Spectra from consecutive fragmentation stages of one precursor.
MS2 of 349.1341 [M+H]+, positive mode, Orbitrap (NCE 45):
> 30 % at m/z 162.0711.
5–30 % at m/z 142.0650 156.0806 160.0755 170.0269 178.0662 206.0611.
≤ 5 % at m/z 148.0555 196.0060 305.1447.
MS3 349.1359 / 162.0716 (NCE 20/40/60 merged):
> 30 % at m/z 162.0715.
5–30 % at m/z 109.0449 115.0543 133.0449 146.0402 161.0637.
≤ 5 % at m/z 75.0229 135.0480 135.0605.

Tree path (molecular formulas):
C21H18FN2O2+, minus C11H9NO2 gives C10H9FN+
Q: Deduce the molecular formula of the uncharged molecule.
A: C21H17FN2O2
Q: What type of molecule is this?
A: Indoles and derivatives / Indolyl carboxylic acids and derivatives
Q: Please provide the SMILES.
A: Cc1c(Cc2ccc3ccccc3n2)c2cc(F)ccc2n1CC(=O)O
